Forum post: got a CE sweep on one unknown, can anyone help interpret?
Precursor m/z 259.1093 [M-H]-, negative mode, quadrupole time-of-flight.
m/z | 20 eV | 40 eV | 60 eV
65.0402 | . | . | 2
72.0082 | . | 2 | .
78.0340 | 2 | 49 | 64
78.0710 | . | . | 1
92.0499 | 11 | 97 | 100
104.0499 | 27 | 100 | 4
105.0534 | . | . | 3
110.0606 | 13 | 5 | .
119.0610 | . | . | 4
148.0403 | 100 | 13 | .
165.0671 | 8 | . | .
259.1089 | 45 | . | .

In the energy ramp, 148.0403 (C8H6NO2-) starts as the base peak and 92.0499 (C6H6N-) ends as it.
Interpreted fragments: 148.0403 C8H6NO2-; 110.0606 C6H8NO-; 104.0499 C7H6N-; 92.0499 C6H6N-; 78.0340 C5H4N-. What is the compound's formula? C14H16N2O3. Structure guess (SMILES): O=C(NC(Cc1ccncc1)C(=O)O)C1CC=CC1. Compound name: 2-[(cyclopent-3-en-1-yl)formamido]-3-(pyridin-4-yl)propanoic acid.
